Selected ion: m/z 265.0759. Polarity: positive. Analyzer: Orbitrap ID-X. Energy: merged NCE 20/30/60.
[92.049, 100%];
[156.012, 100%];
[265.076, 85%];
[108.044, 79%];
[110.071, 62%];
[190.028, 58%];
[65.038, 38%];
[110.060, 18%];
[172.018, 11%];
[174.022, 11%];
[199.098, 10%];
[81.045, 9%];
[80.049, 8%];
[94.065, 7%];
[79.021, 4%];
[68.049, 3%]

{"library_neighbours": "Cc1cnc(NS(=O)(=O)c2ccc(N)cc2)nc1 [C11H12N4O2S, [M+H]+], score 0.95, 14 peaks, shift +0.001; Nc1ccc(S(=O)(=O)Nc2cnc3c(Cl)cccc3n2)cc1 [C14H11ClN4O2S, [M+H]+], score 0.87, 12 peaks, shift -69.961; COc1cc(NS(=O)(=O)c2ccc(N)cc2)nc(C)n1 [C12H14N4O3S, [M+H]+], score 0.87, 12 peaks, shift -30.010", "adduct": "[M+H]+", "formula": "C11H12N4O2S", "groups": "aniline nitrogen, sulfonamide, benzene ring, pyrimidine", "name": "sulfamerazine", "smiles": "Cc1ccnc(NS(=O)(=O)c2ccc(N)cc2)n1"}
